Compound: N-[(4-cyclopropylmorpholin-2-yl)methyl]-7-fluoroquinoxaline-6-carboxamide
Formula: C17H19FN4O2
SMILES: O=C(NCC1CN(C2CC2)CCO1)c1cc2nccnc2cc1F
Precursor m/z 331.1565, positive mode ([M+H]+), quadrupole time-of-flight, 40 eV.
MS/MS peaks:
mass|Relative|ion
77.038|4|C6H5+
79.055|7|C6H7+
84.080|6|C5H10N+
94.066|7|
96.081|6|C6H10N+
98.060|5|C5H8NO+
112.112|10|C7H14N+
114.091|6|C6H12NO+
140.107|43|C8H14NO+
147.036|14|C8H4FN2+
161.051|3|
175.031|100|C9H4FN2O+
